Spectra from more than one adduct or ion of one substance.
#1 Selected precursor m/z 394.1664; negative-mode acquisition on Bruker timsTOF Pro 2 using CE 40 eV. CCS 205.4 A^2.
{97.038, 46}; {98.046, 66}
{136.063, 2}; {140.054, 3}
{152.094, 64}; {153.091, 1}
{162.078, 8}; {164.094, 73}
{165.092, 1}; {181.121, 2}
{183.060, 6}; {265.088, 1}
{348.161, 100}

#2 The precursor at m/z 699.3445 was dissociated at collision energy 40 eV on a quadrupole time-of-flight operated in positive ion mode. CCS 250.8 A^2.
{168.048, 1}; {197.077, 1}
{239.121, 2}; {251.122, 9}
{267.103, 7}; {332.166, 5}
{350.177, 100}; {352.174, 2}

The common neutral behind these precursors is 349.1682 from 394.1664 as [M+HCOO]-, 349.1686 from 699.3445 as [2M+H]+.
Elemental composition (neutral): C15H23N7OS
Determine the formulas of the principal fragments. from the [M+HCOO]- precursor, 348.161 C15H22N7OS-; 164.094 C7H10N5-; 162.078 C7H8N5-; 152.094 C6H10N5-; 98.046 C2H4N5-
Molecular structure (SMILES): CC(C)(C)c1nc(C(=O)N2CCC(Nc3nc(N)n[nH]3)CC2)cs1
What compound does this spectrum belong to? N5-[1-(2-tert-butyl-1,3-thiazole-4-carbonyl)piperidin-4-yl]-1H-1,2,4-triazole-3,5-diamine
